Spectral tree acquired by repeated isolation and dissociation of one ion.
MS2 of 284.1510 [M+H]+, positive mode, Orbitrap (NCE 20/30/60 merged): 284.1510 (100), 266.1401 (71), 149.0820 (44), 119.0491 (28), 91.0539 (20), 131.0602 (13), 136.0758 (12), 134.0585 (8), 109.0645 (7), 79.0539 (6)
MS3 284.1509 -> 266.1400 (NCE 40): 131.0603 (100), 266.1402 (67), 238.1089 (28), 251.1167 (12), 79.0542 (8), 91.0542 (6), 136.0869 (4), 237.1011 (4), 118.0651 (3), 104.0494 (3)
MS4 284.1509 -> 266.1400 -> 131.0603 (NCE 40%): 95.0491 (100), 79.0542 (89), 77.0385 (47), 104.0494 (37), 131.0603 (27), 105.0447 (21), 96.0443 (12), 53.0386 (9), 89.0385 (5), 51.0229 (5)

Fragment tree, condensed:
C15H18N5O+ -(H2O)-> C15H16N5+
FORMULA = C15H17N5O
SMILES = CCc1nn(C)c2n[nH]c(NC(=O)c3ccc(C)cc3)c12
